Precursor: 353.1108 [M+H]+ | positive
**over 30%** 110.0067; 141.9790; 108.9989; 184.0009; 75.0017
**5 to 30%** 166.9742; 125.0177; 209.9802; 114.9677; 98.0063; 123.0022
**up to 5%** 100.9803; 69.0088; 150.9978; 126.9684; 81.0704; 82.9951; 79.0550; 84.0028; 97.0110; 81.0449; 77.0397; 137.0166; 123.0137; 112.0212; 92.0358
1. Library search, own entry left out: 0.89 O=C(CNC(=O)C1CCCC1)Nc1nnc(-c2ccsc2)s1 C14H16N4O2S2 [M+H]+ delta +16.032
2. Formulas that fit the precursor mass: C11H17FN4O8 (+1.4 ppm), C15H20N4O2S2 (+2.1 ppm), C12H18F2N4O4S (+5.2 ppm), C16H23Cl2FO3 (+7.7 ppm), C12H21F5N2S2 (-8.8 ppm); 106 CHNOPSFCl formulas within 10 ppm
3. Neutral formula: C15H20N4O2S2
4. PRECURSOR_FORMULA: C15H21N4O2S2+
5. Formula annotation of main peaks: 209.9802 C7H4N3OS2+; 184.0009 C6H6N3S2+; 166.9742 C6H3N2S2+; 82.9951 C4H3S+; 81.0704 C6H9+; 69.0088 C2HN2O+
6. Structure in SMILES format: CCOC1CC(CCNC(=O)Nc2nnc(-c3ccsc3)s2)C1
7. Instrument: Bruker timsTOF Pro 2
8. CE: 60 eV
9. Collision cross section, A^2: 193.3
